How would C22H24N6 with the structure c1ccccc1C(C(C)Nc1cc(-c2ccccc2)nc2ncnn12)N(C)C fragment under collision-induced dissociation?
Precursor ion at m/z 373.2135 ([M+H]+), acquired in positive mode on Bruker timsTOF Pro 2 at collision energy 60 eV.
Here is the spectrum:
masses: [147.104, 115.054, 146.097, 171.067, 91.054, 117.070, 162.128, 128.050, 132.081, 212.092, 103.042, 104.062, 134.097, 243.093, 244.111, 170.072, 242.085, 143.061, 204.093, 105.070]
heights: [100, 84, 82, 80, 69, 45, 40, 28, 22, 20, 16, 10, 9, 9, 6, 6, 6, 6, 6, 5]
assignment: ["C10H13N+", "C9H7+", "C10H12N+", null, "C7H7+", "C9H9+", "C11H16N+", null, "C9H10N+", "C11H10N5+", null, "C8H8+", "C9H12N+", null, null, null, null, null, null, "C8H9+"]
Ion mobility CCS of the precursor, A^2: 195.5
